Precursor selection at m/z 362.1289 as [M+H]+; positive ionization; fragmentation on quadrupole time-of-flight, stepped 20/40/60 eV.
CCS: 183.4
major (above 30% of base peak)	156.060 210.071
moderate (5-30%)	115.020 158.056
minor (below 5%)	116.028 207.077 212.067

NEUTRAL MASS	361.1209
PRECURSOR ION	C16H20N5O3S+
FRAGMENTS	210.071 C9H12N3OS+; 207.077 C10H11N2O3+; 156.060 C6H10N3S+; 116.028 C3H6N3S+
FORMULA	C16H19N5O3S
RDBE	10
GROUPS	amide, nitro, thioether, benzene ring
SMILES	C=CCn1c(C)nnc1SCCC(=O)Nc1cccc([N+](=O)[O-])c1C
